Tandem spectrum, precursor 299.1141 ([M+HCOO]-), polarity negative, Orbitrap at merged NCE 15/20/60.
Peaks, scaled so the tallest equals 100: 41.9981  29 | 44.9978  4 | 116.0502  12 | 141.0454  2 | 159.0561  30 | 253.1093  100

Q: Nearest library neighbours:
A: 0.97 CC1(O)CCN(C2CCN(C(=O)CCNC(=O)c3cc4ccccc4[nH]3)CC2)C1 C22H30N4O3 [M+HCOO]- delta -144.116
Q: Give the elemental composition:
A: C14H14N4O
Q: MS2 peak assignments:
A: 253.1093 C14H13N4O-, 159.0561 C9H7N2O-, 41.9981 CNO-
Q: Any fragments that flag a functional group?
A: 41.9981 = cyanate
Q: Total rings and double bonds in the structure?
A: 10
Q: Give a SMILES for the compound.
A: Cc1cc(CNC(=O)c2cc3ccccc3[nH]2)n[nH]1
